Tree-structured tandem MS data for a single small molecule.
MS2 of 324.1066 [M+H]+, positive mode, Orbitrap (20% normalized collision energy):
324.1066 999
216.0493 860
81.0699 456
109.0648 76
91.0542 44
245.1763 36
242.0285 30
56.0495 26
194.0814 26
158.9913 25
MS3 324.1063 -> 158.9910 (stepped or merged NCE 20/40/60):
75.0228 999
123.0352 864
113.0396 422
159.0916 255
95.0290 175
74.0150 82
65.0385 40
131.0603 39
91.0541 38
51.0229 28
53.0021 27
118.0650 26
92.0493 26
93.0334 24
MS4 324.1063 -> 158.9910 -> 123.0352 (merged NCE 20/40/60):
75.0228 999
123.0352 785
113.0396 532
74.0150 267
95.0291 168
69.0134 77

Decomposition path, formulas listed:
C16H19FNO3S+ -(C10H15NO)-> C6H4FO2S+
FORMULA: C16H18FNO3S
SMILES: O=C(C1CC=CCC1)N1CC(S(=O)(=O)c2ccc(F)cc2)C1
